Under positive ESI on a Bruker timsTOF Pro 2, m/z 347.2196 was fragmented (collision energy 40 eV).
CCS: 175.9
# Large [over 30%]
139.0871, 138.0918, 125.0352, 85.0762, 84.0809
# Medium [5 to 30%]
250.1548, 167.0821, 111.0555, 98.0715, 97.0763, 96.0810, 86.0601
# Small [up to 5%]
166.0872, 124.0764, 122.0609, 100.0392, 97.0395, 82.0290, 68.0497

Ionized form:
[M+H]+
Based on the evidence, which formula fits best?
C17H26N6O2
Candidate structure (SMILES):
N1(C(=O)CCc2nc(CCC)no2)CCCC(n2nc(C)nc2C)C1
